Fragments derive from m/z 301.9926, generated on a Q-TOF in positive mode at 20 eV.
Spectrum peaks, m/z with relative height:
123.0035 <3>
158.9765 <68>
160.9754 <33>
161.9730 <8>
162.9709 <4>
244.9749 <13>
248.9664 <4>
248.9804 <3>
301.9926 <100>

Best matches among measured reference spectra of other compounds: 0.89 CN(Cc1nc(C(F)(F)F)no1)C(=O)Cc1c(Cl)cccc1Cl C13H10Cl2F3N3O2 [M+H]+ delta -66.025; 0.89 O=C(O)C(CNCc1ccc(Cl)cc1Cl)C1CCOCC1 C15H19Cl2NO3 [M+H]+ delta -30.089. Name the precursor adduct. [M+H]+. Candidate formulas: C9H8ClN5OS2 (-1.8 ppm), C11H9Cl2N3OS (+3.3 ppm), C8H9ClFNO6S (+10.0 ppm); 54 CHNOPSFCl formulas within 10 ppm. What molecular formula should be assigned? C11H9Cl2N3OS. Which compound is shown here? N-[(3,4-dichlorophenyl)methyl]-N-methyl-1,2,3-thiadiazole-5-carboxamide. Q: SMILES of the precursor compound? CN(Cc1ccc(Cl)c(Cl)c1)C(=O)c1cnns1.
